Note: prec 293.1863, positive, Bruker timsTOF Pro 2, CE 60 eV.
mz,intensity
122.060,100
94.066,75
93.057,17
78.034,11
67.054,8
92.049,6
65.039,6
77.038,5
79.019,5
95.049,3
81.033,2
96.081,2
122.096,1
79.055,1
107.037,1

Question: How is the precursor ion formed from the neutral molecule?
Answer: [M+H]+
Question: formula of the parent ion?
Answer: C16H25N2O3+
Question: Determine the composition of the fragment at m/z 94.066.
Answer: C6H8N+
Question: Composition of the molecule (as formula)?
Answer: C16H24N2O3
Question: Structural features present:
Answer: alcohol; methoxy; tertiary amine; pyridine; pyrrolidine
Question: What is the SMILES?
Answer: C1CC(O)C(C2CCCN2Cc2ccc(OC)nc2)CO1
